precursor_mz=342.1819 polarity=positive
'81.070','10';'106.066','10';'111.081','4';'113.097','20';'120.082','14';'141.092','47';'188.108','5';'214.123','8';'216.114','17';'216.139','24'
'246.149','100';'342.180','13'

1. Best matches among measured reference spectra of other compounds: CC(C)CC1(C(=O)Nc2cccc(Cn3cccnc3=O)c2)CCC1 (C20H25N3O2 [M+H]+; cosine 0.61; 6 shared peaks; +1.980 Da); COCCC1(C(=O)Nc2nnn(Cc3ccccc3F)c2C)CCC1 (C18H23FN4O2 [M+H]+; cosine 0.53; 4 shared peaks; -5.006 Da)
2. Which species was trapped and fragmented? [M+H]+
3. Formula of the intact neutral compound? C19H23N3O3
4. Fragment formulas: 246.149 C15H20NO2+; 216.139 C14H18NO+; 214.123 C14H16NO+; 188.108 C12H14NO+; 141.092 C8H13O2+; 113.097 C7H13O+; 106.066 C7H8N+; 81.070 C6H9+
5. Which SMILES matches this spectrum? COCCC1(C(=O)Nc2cccc(Cn3cccnc3=O)c2)CCC1
6. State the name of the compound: 1-(2-methoxyethyl)-N-{3-[(2-oxo-1,2-dihydropyrimidin-1-yl)methyl]phenyl}cyclobutane-1-carboxamide
7. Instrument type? Bruker timsTOF Pro 2
8. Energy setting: 20 eV
9. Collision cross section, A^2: 184.8
